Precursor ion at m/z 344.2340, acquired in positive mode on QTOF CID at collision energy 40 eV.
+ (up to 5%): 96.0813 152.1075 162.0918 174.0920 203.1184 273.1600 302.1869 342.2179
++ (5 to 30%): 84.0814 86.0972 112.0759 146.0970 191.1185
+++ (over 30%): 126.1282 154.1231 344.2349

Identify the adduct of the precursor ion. [M+H]+. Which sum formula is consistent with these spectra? C20H29N3O2. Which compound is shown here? N-cyclohexyl-4-(4-methylbenzamido)piperidine-1-carboxamide. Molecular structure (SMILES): Cc1ccc(C(=O)NC2CCN(C(=O)NC3CCCCC3)CC2)cc1.
